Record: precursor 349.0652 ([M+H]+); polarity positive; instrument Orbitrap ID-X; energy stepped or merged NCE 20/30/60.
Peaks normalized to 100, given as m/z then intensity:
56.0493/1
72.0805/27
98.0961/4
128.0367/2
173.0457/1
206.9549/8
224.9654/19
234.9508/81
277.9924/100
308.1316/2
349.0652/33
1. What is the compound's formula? C15H17BrN4O
2. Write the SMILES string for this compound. O=C(NCCN1CCCC1)c1cc(Br)c2nccnc2c1
